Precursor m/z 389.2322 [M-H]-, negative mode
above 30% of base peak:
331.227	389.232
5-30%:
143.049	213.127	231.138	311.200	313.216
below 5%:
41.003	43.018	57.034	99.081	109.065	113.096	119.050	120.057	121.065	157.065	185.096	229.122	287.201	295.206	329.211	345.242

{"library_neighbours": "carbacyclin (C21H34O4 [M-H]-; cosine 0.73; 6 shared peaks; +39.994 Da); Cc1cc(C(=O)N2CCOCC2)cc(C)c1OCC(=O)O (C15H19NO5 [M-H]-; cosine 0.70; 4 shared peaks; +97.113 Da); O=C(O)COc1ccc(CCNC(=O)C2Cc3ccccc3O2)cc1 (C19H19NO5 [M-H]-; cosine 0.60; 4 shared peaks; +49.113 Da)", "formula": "C23H34O5", "fragments": "331.227 C21H31O3-; 313.216 C21H29O2-; 213.127 C15H17O-", "class": "Benzene and substituted derivatives / Phenoxyacetic acid derivatives", "groups": "carboxylic acid, alcohol, benzene ring", "name": "Treprostinil", "smiles": "O=C(O)COc1cccc2c1CC1CC(O)C(CCC(O)CCCCC)C1C2", "instrument": "Orbitrap ID-X", "collision_energy": "merged NCE 20/30/45/60"}
